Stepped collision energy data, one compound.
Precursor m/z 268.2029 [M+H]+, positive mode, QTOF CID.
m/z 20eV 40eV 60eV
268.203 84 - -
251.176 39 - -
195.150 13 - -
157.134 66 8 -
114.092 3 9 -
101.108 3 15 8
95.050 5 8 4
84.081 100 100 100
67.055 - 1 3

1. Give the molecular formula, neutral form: C14H25N3O2
2. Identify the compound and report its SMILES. CCC(=O)N1CCCN(C(=O)C2(N)CCCC2)CC1
